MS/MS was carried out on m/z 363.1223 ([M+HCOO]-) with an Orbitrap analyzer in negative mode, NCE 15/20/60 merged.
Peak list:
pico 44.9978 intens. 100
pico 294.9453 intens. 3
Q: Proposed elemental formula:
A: C16H19ClN4O
Q: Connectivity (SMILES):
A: O=C(NCc1cn2cc(Cl)ccc2n1)C1CC12CCNCC2
Q: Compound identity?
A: N-({6-chloroimidazo[1,2-a]pyridin-2-yl}methyl)-6-azaspiro[2.5]octane-1-carboxamide
